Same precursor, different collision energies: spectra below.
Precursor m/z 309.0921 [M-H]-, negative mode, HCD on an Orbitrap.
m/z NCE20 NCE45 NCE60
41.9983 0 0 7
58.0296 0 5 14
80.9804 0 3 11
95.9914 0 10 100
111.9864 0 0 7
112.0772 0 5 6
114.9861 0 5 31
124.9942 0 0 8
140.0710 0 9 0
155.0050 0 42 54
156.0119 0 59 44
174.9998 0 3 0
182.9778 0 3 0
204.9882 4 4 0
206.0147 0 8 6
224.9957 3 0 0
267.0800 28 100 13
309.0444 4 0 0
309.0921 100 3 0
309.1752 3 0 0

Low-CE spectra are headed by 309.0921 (C14H17N2O4S-); high-CE spectra are headed by 95.9914 (C4H2NS-).
1. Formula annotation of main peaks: 267.0800 C12H15N2O3S-, 156.0119 C6H6NO2S-, 155.0050 C6H5NO2S-, 95.9914 C4H2NS-, 80.9804 C4HS-, 58.0296 C2H4NO-
2. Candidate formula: C14H18N2O4S
3. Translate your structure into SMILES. N(C(=O)C1(C)CCN(C(C)=O)C1)c1cc(C(=O)OC)cs1
